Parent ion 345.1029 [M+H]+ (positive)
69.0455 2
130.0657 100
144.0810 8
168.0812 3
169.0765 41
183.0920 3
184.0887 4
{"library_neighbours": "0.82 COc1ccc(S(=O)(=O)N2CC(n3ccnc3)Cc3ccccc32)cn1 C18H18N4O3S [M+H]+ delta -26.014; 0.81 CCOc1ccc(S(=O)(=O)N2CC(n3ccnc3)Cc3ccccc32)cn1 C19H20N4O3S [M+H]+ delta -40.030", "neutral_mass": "344.0943", "formula": "C16H16N4O3S", "smiles": "O=S(=O)(Cc1ccon1)N1CC(n2ccnc2)Cc2ccccc21", "instrument": "Bruker timsTOF Pro 2", "collision_energy": "40 eV"}
